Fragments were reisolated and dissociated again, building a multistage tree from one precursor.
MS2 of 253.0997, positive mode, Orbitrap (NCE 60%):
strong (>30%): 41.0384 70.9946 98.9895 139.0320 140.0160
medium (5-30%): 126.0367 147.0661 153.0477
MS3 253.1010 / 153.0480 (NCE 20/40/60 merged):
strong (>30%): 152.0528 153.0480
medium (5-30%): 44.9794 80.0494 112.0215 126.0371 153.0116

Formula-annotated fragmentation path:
C12H17N2O2S+, minus C5H8O2 gives C7H9N2S+
What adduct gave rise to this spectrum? [M+H]+
Molecular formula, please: C12H16N2O2S
Candidate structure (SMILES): Cc1nsc(C)c1C(=O)N(C1CC1)C1COC1
